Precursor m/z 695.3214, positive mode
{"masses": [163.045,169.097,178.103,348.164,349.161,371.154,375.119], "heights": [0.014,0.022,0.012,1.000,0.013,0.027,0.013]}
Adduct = [2M+H]+
Formula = C14H20F3N5O2
Smiles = CC(=O)N1CCCN(C(=O)NC(c2cnn(C)c2)C(F)(F)F)CC1
Instrument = Bruker timsTOF Pro 2
Collision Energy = 20 eV
Ccs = 235.1
